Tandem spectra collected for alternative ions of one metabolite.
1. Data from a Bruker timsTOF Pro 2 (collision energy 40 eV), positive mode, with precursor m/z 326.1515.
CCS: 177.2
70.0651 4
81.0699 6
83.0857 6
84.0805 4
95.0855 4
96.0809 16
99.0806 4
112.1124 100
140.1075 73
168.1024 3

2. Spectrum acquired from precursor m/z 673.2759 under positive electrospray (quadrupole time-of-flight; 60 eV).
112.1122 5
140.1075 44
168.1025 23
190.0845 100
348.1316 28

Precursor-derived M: 325.1442 from 326.1515 as [M+H]+, 325.1433 from 673.2759 as [2M+Na]+.
Formula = C18H19N3O3
Fragments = from the [2M+Na]+ precursor, 348.1316 C18H19N3NaO3+, 140.1075 C8H14NO+, 112.1122 C7H14N+
Smiles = O=C1CCCCCCN1Cc1nc(-c2cc3ccccc3o2)no1
